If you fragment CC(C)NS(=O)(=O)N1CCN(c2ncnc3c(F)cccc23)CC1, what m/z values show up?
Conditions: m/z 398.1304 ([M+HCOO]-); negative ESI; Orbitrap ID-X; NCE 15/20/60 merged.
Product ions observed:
> 352.124=100 (C15H19FN5O2S-)
> 231.104=28
> 188.062=18
> 175.054=4 (C6H11N2O2S-)
> 162.047=30
> 161.051=15
> 142.040=3
